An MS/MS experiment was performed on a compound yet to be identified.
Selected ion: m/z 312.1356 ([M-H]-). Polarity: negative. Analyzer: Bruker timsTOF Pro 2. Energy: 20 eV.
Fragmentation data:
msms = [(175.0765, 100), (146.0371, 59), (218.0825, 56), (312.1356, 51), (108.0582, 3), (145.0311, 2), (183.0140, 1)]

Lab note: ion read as [M-H]-, so M = 312.1356 + 1.0073 = 313.1429 Da.
Filtering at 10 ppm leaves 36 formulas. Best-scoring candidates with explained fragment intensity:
C17H19N3O3 +0.8 ppm, 99%
C10H19N9OS -1.4 ppm, 99%
C14H20FN3O4 -2.9 ppm, 99%
Coverage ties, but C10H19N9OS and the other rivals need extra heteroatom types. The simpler C17H19N3O3 is right (+0.8 ppm; RDBE 10).
Product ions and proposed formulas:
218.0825 C12H12NO3-, loss of C5H6N2
175.0765 C11H11O2-, loss of C6H7N3O
146.0371 C7H4N3O-, loss of C10H14O2
All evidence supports C17H19N3O3 with the connectivity CCOc1ccc2c(c1)C=C(C(=O)NC(C)c1cn[nH]c1)CO2.
